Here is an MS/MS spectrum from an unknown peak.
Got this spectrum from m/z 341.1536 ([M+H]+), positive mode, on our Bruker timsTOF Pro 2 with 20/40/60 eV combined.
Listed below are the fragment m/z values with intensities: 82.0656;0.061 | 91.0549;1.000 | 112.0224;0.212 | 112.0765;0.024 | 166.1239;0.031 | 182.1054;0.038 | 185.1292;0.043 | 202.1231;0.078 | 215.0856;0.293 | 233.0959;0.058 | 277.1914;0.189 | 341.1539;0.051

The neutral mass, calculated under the [M+H]+ assumption, is 341.1536 - 1.0073 = 340.1463 Da.
Against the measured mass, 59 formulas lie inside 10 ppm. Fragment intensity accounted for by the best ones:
C16H24N2O4S +1.9 ppm, 100%
C10H25N6O3PS +4.9 ppm, 100%
C14H21FN6OS -5.4 ppm, 91%
Candidate C16H24N2O4S preferred (+1.9 ppm, RDBE 6); candidates such as C10H25N6O3PS achieve the same coverage only with more heteroatom kinds.
Given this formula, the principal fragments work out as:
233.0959 C9H17N2O3S+, loss of C7H8O
215.0856 C9H15N2O2S+, loss of C7H10O2
185.1292 C9H17N2O2+, loss of C7H8O2S
112.0224 C5H6NS+, loss of C11H19NO4
91.0549 C7H7+, loss of C9H18N2O4S; benzyl/tropylium
82.0656 C5H8N+, loss of C11H17NO4S
Substructures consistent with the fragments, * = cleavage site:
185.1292 *N1CCC(C(=O)NCCCO)CC1
91.0549 *Cc1ccccc1
82.0656 *C1CCN(*)CC1
The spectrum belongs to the C16H24N2O4S compound O=C(NCCCO)C1CCN(S(=O)(=O)Cc2ccccc2)CC1.
